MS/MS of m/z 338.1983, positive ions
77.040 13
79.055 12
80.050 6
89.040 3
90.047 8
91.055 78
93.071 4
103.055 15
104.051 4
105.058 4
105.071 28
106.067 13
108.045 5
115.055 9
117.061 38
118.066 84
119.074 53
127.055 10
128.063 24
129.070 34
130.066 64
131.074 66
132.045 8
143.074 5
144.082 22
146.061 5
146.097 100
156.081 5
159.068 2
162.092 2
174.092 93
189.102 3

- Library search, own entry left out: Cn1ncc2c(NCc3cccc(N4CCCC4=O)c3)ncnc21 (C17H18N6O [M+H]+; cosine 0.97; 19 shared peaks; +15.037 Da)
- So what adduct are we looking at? [M+H]+
- Monoisotopic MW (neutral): 337.1903
- Composition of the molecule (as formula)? C19H23N5O
- Peak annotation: 174.092 C11H12NO+, 146.097 C10H12N+, 118.066 C8H8N+
- Proposed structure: c1c(CNc2cc(NCC3CC3)ncn2)cccc1N1CCCC1=O
- Best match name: 1-{3-[({6-[(cyclopropylmethyl)amino]pyrimidin-4-yl}amino)methyl]phenyl}pyrrolidin-2-one
- Instrument: Bruker timsTOF Pro 2
- CE: 60 eV
- CCS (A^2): 180.3
